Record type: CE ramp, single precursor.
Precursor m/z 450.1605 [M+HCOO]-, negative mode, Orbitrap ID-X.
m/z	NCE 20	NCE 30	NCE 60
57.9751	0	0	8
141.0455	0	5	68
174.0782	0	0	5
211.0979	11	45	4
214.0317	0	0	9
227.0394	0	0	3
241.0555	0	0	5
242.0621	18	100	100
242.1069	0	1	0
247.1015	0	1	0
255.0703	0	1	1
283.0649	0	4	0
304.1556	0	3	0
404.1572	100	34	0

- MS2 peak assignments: 211.0979 C12H11N4-
- what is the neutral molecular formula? C22H23N5OS
- Report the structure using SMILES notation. CCn1c(SCC(=O)NCCc2ccccc2)nnc1-c1c[nH]c2ccccc12
